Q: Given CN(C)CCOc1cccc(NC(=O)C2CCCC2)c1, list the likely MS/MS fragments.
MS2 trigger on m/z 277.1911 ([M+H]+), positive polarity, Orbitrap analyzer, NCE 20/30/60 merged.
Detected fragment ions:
42.0339 (4, C2H4N+), 44.0495 (8, C2H6N+), 57.0573 (3, C3H7N+), 70.0650 (8, C4H8N+), 72.0805 (100, C4H10N+), 277.1912 (98, C16H25N2O2+)
